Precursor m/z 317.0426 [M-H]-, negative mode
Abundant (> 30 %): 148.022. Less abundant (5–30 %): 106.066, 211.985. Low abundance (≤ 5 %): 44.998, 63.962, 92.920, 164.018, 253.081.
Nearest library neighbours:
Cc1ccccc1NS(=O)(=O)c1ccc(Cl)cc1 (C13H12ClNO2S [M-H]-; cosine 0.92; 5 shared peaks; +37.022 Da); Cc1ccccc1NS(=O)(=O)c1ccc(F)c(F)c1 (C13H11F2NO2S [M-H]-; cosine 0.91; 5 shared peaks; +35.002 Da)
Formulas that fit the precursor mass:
C15H14N2O2S2 (+0.7 ppm), C10H17F2O5PS (-1.1 ppm), C23H10S (-1.4 ppm), C10H15ClN6S2 (+3.3 ppm), C12H7FN6O4 (-4.4 ppm); 44 CHNOPSFCl formulas within 5 ppm
Provide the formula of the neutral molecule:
C15H14N2O2S2
Major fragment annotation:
211.985 C8H6NO2S2-, 148.022 C8H6NS-, 106.066 C7H8N-
Inferred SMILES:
Cc1nc2ccc(S(=O)(=O)Nc3ccccc3C)cc2s1
MS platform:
Orbitrap ID-X
CE:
60% (normalized)
